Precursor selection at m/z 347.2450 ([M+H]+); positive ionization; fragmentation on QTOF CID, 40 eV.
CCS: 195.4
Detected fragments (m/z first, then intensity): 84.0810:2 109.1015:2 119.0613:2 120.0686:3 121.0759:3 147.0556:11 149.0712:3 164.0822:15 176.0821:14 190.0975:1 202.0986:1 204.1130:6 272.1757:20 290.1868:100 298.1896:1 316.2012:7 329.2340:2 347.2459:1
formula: C19H30N4O2
fragments: 290.1868 C16H24N3O2+; 272.1757 C16H22N3O+; 164.0822 C8H10N3O+
smiles: CN1CCN(c2cc(C(=O)NCCC3CCCCC3O)ccn2)CC1
